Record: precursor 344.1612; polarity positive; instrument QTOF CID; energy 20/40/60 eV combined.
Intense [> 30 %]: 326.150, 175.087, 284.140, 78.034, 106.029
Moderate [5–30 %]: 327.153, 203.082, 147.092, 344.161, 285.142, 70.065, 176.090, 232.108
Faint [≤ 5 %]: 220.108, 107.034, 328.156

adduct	[M+H]+
formula	C18H21N3O4
groups	carboxylic acid, amide, pyridine, piperidine, pyrrolidine
smiles	O=C(O)C1C2CCN(C(=O)c3cccc(C(=O)N4CCCC4)n3)CC21
